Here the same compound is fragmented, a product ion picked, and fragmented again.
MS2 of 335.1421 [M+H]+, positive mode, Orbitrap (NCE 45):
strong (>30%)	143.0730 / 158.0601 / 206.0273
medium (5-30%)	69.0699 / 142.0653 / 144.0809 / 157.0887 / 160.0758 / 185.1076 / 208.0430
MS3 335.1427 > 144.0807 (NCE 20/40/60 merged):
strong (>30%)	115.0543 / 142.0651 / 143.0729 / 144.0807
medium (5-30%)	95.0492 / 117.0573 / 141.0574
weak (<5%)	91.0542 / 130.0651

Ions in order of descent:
C17H23N2O3S+ -(C7H13NO3S)-> C10H10N+
Which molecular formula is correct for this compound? C17H22N2O3S. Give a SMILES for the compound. CCC1(C)COCCN1S(=O)(=O)c1c(C)ccc2ncccc12.
